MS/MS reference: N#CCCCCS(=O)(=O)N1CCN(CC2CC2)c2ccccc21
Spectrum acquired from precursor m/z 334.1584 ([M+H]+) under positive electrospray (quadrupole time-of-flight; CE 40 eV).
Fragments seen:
92.050 ... 29 "C6H6N+", 131.063 ... 20 "C5H11N2S+", 132.069 ... 44 "C8H8N2+", 133.077 ... 449 "C8H9N2+", 145.078 ... 42 "C9H9N2+", 146.084 ... 59 "C9H10N2+", 147.092 ... 569 "C9H11N2+", 159.092 ... 65 "C10H11N2+", 160.100 ... 84 "C10H12N2+", 173.108 ... 80 "C11H13N2+", 187.124 ... 106 "C12H15N2+", 188.131 ... 1000 "C12H16N2+", 215.143 ... 22
Ion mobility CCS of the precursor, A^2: 171.6
